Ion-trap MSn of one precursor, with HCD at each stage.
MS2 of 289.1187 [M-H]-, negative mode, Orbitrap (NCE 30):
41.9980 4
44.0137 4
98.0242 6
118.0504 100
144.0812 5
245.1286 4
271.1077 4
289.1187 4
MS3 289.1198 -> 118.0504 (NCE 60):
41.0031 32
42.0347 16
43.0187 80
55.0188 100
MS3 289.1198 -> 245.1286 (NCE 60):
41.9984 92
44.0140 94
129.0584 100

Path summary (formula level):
C15H17N2O4- -(C11H9NO)-> C4H8NO3-
C15H17N2O4- -(CO2)-> C14H17N2O2-
Question: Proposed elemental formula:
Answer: C15H18N2O4
Question: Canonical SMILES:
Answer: Cc1cc2ccccc2n1CC(=O)NC(CCO)C(=O)O
